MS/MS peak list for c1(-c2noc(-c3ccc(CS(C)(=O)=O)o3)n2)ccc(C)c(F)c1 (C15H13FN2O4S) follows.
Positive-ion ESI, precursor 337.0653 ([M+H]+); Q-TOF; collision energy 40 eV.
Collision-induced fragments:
high [> 30 %]: m/z 108.021
mid [5–30 %]: m/z 80.026 [C5H4O+]	229.078	187.006	97.029	125.024	123.009
low [≤ 5 %]: m/z 136.056	214.055	186.059	122.024	201.083 [C12H10FN2+]
